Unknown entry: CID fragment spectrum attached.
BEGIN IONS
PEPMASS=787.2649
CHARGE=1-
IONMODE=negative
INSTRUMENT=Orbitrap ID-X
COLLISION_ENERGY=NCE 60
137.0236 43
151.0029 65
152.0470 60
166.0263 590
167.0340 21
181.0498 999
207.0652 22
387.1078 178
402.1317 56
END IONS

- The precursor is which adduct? [M+HCOO]-
- Formula: C34H46O18
- Which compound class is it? Lignan glycosides
- Functional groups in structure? alcohol, methoxy, glycoside, benzene ring
- Top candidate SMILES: OCC1OC(Oc2c(OC)cc(C3OCC4C(c5cc(OC)c(OC6OC(CO)C(O)C(O)C6O)c(OC)c5)OCC34)cc2OC)C(O)C(O)C1O
- Record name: Liriodendrin
